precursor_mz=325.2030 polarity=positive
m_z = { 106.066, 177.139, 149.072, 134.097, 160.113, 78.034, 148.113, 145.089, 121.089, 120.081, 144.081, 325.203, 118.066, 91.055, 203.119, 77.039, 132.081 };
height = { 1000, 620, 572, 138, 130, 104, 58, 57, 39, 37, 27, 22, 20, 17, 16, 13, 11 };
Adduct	[M+H]+
Candidate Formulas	C19H24N4O (+2.2 ppm), C15H30ClFN2O2 (-7.0 ppm), C16H34ClO2P (-8.5 ppm); 24 CHNOPSFCl formulas within 10 ppm
Formula	C19H24N4O
Fragments	177.139 C11H17N2+, 149.072 C8H9N2O+, 106.066 C7H8N+
Groups	aniline nitrogen; urea; benzene ring; pyridine
Smiles	CC(NC(=O)N1Cc2ccccc2N(C)CC1C)c1ccccn1
Instrument	Bruker timsTOF Pro 2
Collision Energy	stepped 20/40/60 eV
Ccs	174.6
